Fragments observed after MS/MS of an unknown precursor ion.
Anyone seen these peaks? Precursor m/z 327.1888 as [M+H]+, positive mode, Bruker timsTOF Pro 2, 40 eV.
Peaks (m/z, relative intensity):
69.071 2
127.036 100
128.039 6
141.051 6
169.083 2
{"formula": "C17H24F2N2O2", "smiles": "C1(C(C)(C)O)CN(C(=O)NC(c2ccc(F)cc2F)C(C)C)C1"}
